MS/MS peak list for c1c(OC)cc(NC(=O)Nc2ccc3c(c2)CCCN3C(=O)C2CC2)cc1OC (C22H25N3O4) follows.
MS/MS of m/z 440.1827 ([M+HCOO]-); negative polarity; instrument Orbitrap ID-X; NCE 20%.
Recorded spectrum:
strong (>30%): 215.117
medium (5-30%): 152.070 394.175
